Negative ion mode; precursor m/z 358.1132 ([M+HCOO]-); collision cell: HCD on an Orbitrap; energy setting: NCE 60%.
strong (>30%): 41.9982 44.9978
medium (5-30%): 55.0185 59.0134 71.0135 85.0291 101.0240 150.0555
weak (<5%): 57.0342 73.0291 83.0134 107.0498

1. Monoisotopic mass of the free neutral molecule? 313.1162
2. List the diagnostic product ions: 59.0134 = acetate or sugar cross-ring ion; 41.9982 = cyanate
3. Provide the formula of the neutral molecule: C14H19NO7
4. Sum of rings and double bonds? 6
5. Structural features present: amide, alcohol, glycoside, benzene ring
6. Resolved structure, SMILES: OC1C(O)C(CO)OC(OC(C(N)=O)c2ccccc2)C1O
